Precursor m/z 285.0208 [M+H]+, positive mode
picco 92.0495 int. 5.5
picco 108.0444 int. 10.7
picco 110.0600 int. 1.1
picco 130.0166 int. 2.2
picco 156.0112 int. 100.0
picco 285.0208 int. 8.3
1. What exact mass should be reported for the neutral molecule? 284.0135
2. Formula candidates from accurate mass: C10H9ClN4O2S (+0.2 ppm), C8H3ClF2N8 (-0.7 ppm), C16H9FS2 (+1.9 ppm), C15H8O4S (-2.8 ppm), C6H7F3N6S2 (+3.4 ppm); 27 CHNOPSFCl formulas within 5 ppm
3. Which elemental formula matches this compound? C10H9ClN4O2S
4. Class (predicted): Benzenesulfonamides
5. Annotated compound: Sulfachloropyridazine
6. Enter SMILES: c1cc(Cl)nnc1NS(=O)(=O)c1ccc(N)cc1
7. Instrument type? Orbitrap ID-X
8. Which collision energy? NCE 20%
